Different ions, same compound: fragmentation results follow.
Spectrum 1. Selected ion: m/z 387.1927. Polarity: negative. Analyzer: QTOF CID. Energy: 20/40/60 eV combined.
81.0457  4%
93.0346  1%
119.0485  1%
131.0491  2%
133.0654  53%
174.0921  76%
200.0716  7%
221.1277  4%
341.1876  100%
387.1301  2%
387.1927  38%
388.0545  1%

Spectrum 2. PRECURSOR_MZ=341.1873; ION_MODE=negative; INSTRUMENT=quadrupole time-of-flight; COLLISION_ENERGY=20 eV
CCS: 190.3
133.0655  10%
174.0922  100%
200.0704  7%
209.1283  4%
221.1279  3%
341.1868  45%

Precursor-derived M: 342.1945 from 387.1927 as [M+HCOO]-, 342.1946 from 341.1873 as [M-H]-.
Suggest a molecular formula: C20H26N2O3. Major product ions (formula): from the [M+HCOO]- precursor, 341.1876 C20H25N2O3-, 200.0716 C12H10NO2-, 174.0921 C11H12NO-, 133.0654 C9H9O-, 81.0457 C4H5N2-. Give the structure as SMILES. Cc1c(C(C)NC(=O)NC2CCCC3OCCC23)oc2ccccc12. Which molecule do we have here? 1-[(1S)-1-(3-methyl-1-benzofuran-2-yl)ethyl]-3-(octahydro-1-benzofuran-4-yl)urea.
